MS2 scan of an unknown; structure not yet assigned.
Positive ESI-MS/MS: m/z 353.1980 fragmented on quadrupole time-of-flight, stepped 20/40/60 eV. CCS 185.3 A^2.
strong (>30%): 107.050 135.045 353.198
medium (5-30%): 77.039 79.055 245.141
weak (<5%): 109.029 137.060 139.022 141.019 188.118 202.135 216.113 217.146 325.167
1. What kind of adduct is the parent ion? [M+H]+
2. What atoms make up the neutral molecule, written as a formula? C20H24N4O2
3. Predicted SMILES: C1CC1C1CN(C(=O)c2ccoc2C2CC2)CC1c1nc(C2CC2)n[nH]1
4. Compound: 3-cyclopropyl-5-[(3R,4R)-4-cyclopropyl-1-(2-cyclopropylfuran-3-carbonyl)pyrrolidin-3-yl]-1H-1,2,4-triazole
